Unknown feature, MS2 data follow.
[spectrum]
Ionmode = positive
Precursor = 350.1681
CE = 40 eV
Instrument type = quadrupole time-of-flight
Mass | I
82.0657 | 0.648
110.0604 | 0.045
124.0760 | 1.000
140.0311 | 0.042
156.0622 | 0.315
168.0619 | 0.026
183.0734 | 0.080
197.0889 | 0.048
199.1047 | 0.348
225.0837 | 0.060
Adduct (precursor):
[M+H]+
Neutral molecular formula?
C18H21F2N3O2
Resolved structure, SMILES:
Cc1noc(C)c1C(C)C(=O)N1CCN(c2cc(F)ccc2F)CC1
